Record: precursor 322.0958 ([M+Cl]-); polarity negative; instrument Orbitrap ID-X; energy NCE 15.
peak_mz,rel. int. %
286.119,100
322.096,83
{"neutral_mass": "287.1270", "formula": "C15H17N3O3", "fragments": "286.119 C15H16N3O3-", "smiles": "O=C(c1cccc2cc[nH]c12)N1CCC(O)(C(N)=O)CC1"}
